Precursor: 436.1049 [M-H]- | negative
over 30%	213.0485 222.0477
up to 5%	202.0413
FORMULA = C22H17F2N5OS
PRECURSOR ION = C22H16F2N5OS-
FRAGMENTS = 213.0485 C12H9N2S-
CLASS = Benzene and substituted derivatives / Phenylpropanes
NAME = Isavuconazole
SMILES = CC(c1nc(-c2ccc(C#N)cc2)cs1)C(O)(Cn1cncn1)c1cc(F)ccc1F
INSTRUMENT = Orbitrap ID-X
COLLISION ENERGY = NCE 15
